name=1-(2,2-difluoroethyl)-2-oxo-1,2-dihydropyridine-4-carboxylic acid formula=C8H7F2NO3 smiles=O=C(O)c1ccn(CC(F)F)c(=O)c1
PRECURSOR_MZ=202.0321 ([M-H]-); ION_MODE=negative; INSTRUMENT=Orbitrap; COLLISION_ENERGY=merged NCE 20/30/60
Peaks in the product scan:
**ABUNDANT** 90.0344 [C6H4N-]; 118.0296 [C7H4NO-]; 158.0421 [C7H6F2NO-]
**LESS ABUNDANT** 63.0235; 64.0187 [C4H2N-]; 94.0296 [C5H4NO-]; 130.0471 [C6H6F2N-]; 138.0359 [C7H5FNO-]; 202.0319 [C8H6F2NO3-]
**LOW ABUNDANCE** 41.0029; 50.0031; 61.0093; 92.0137 [C5H2NO-]; 162.0195 [C8H4NO3-]
